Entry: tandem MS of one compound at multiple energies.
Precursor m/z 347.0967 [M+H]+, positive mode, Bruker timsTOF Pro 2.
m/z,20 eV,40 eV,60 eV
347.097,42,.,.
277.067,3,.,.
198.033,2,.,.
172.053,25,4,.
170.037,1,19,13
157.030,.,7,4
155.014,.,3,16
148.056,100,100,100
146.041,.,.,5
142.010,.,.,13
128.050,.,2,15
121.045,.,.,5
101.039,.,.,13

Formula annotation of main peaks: 148.056 C9H7FN+
What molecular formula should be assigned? C18H16ClFN2O2
Top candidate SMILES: COc1ccc(N(C)C(=O)Cc2c[nH]c3cc(F)ccc23)cc1Cl
